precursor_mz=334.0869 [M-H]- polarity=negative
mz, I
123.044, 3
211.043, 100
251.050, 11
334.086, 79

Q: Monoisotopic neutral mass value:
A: 335.0940
Q: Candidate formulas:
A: C13H11F2N7O2 (-0.2 ppm), C15H17N3O4S (+0.6 ppm), C16H10FN7O (+3.3 ppm), C20H14FNO3 (-4.8 ppm), C12H21N3O4S2 (-9.5 ppm); 75 CHNOPSFCl formulas within 10 ppm
Q: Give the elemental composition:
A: C15H17N3O4S
Q: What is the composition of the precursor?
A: C15H16N3O4S-
Q: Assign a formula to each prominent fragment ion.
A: 211.043 C10H11O3S-
Q: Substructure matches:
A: sulfonamide; benzene ring
Q: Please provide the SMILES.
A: CC1(C)Cc2cc(S(=O)(=O)Nc3noc(C4CC4)n3)ccc2O1
Q: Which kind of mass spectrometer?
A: Bruker timsTOF Pro 2
Q: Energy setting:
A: 20 eV
Q: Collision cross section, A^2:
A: 184.1
